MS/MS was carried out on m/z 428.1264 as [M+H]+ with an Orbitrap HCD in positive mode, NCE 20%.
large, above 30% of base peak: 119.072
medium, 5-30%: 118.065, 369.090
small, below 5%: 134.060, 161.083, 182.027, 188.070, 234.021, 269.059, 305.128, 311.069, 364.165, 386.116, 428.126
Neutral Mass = 427.1202
Precursor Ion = C21H22N3O5S+
Fragments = 369.090 C19H17N2O4S+, 182.027 C8H8NO2S+, 119.072 C8H9N+, 118.065 C8H8N+
Formula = C21H21N3O5S
Rdbe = 13
Groups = amide, methoxy, aniline nitrogen, sulfonamide, benzene ring
Smiles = c1cccc2c1CCN2S(=O)(=O)c1cc(-c2c(C)noc2NC(C)=O)ccc1OC
Name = N-{4-[3-(2,3-DIHYDRO-1H-INDOLE-1-SULFONYL)-4-METHOXYPHENYL]-3-METHYL-1,2-OXAZOL-5-YL}ACETAMIDE
